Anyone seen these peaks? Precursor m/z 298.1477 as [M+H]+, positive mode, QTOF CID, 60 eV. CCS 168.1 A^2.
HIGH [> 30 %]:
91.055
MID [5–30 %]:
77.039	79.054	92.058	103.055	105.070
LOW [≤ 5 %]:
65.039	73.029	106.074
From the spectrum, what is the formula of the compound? C15H23NO3S
Output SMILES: CC(C)(CNC(=O)CCS(C)(=O)=O)Cc1ccccc1
